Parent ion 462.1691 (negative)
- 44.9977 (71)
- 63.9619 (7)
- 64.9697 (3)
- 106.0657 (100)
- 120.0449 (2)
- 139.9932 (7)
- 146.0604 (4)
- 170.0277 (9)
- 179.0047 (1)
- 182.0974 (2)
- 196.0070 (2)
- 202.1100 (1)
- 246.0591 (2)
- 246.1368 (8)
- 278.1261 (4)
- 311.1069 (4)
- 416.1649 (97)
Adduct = [M+HCOO]-
Candidate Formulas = C21H27N3O4S (-3.2 ppm), C18H28ClF4NO3 (+3.6 ppm), C17H28F4NO4P (+4.0 ppm); 65 CHNOPSFCl formulas within 5 ppm
Formula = C21H27N3O4S
Rdbe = 10
Smiles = CC1CN(CCNC(=O)c2cccc(S(=O)(=O)N(C)c3ccccc3)c2)CCO1
Instrument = Orbitrap ID-X, MSn scans merged into one pseudo-MS2
Collision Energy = stepped or merged NCE 15/20/40/60
